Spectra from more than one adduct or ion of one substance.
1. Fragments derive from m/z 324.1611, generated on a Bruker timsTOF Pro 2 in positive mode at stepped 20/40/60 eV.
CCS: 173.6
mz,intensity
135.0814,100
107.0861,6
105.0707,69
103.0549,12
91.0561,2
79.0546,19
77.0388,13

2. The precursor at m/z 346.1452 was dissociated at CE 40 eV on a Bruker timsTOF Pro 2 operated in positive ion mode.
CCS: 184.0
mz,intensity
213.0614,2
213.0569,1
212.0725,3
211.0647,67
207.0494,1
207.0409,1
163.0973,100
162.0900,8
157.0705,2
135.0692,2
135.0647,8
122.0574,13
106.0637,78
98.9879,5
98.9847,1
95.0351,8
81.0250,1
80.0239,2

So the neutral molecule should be 323.1538 from 324.1611 as [M+H]+, 323.1560 from 346.1452 as [M+Na]+.
Formula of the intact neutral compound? C17H25NO3S
Major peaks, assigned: from the [M+Na]+ precursor, 211.0647 C8H14NNaO2S+, 163.0973 C8H14NNaO+, 162.0900 C8H13NNaO+, 122.0574 C5H9NNaO+, 106.0637 C5H9NNa+
Proposed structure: COc1ccc(C)cc1CS(=O)C(C)C(=O)NC1CCCC1
